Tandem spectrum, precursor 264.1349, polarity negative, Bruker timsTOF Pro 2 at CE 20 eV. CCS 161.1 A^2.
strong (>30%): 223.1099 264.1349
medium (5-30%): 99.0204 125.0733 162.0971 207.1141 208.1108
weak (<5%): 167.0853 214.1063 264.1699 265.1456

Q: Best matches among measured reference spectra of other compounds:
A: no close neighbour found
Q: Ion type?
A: [M-H]-
Q: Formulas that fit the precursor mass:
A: C11H21F2N3S (-0.9 ppm), C13H19N3O3 (-1.8 ppm), C7H20N7O2P (+2.1 ppm); 10 CHNOPSFCl formulas within 10 ppm
Q: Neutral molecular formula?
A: C13H19N3O3
Q: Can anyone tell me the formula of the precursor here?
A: C13H18N3O3-
Q: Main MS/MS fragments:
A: 223.1099 C11H15N2O3-, 208.1108 C10H14N3O2-, 207.1141 C11H15N2O2-
Q: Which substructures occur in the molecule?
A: amide, alcohol, piperidine
Q: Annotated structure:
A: Cc1nonc1CC(=O)N1CCC(O)CC12CCC2
